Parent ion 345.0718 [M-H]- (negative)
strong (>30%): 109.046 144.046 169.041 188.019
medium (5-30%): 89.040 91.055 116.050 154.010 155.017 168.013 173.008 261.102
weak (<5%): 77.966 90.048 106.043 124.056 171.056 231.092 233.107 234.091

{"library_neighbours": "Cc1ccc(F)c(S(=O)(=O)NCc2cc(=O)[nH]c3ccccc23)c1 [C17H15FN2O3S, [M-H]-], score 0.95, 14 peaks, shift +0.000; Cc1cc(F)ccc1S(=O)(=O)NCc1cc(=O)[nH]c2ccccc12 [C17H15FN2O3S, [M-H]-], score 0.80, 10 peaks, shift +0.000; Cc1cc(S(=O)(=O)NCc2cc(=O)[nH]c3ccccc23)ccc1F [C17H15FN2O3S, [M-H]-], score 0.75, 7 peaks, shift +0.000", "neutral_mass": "346.0787", "formula": "C17H15FN2O3S", "smiles": "Cc1ccc(S(=O)(=O)NCc2cc(=O)[nH]c3ccccc23)c(F)c1", "instrument": "Bruker timsTOF Pro 2", "collision_energy": "40 eV", "ccs": "175.4"}
